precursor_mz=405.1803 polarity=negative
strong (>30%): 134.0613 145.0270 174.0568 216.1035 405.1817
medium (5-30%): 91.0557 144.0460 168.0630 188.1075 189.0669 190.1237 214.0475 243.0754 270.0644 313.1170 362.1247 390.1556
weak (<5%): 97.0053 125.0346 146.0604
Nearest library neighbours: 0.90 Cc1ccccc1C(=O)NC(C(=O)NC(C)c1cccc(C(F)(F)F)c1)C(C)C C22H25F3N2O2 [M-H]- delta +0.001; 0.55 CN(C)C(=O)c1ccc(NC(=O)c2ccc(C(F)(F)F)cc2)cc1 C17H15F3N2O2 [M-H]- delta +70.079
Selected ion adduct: [M-H]-
Formulas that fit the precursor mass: C22H25F3N2O2 (+1.9 ppm), C12H32ClFN8S2 (+2.9 ppm), C10H28F2N10OS2 (+4.6 ppm), C12H23FN10O5 (+9.6 ppm), C18H28F2N2O6 (-9.8 ppm); 117 CHNOPSFCl formulas within 10 ppm
Identify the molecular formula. C22H25F3N2O2
Give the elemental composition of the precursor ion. C22H24F3N2O2-
Propose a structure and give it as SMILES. Cc1ccccc1C(=O)NC(C(=O)NC(C)c1ccc(C(F)(F)F)cc1)C(C)C
MS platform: Bruker timsTOF Pro 2
Which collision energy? 40 eV
Collision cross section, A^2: 198.2
